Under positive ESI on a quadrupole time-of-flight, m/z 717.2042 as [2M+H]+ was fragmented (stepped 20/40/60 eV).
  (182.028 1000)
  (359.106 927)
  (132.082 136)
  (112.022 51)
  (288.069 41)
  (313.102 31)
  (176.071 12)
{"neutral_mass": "358.0987", "formula": "C18H18N2O4S", "precursor_ion": "C36H37N4O8S2+", "smiles": "CC(=O)NCc1ccc(C(=O)N2Cc3ccccc3CC2C(=O)O)s1"}
